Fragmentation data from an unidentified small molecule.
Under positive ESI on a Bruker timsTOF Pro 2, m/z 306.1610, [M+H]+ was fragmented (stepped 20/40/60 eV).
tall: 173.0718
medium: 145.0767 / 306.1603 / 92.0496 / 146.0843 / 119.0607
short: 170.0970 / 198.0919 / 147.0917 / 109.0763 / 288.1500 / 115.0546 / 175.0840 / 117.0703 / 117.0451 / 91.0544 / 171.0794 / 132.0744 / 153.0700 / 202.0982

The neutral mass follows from [M+H]+ as 306.1610 - 1.0073 = 305.1537 Da.
Filtering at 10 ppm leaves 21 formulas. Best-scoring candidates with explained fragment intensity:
C16H20FN3O2 -0.8 ppm, 96%
C19H19N3O +3.0 ppm, 98%
C16H23N3OS -8.1 ppm, 96%
Parsimony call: C19H19N3O (+3.0 ppm, RDBE 12) beats C16H20FN3O2, which covers the fragments equally but needs more heteroatom kinds.
Interpretation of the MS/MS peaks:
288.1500 C19H18N3+, loss of water (H2O)
173.0718 C10H9N2O+, loss of C9H11N
147.0917 C9H11N2+, loss of C10H9NO
146.0843 C9H10N2+, loss of C10H10NO
145.0767 C9H9N2+, loss of C10H11NO
119.0607 C7H7N2+, loss of C12H13NO
115.0546 C9H7+, loss of C10H13N3O
Fragment-to-structure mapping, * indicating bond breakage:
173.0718 *Cc1cc(=O)n2c(C)cccc2n1
115.0546 *CCc1ccccc1C*
Structure: c12ccccc1CN(Cc1cc(=O)n3c(C)cccc3n1)CC2 (C19H19N3O).
